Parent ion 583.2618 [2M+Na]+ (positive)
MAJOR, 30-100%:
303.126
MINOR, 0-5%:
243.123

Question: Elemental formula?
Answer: C13H20N4OS
Question: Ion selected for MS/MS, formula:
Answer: C26H40N8NaO2S2+
Question: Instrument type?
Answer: Bruker timsTOF Pro 2
Question: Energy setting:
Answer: 60 eV
Question: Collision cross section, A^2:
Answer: 227.7
